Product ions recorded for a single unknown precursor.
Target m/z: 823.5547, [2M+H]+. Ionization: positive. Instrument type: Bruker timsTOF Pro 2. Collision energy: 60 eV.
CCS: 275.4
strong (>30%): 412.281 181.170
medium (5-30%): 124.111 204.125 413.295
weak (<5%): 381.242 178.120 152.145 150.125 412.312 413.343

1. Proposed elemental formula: C22H33N7O
2. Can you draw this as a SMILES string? Cc1cc(C)nc(-n2nc(C)cc2NC(=O)CN2CCCC3(CCN(C)CC3)C2)n1
